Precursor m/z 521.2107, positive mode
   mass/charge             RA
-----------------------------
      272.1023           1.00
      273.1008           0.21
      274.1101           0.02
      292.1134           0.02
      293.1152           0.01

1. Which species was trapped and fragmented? [2M+Na]+
2. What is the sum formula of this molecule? C12H15N3O3
3. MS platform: Bruker timsTOF Pro 2
4. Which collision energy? 20 eV
5. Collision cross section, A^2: 221.0
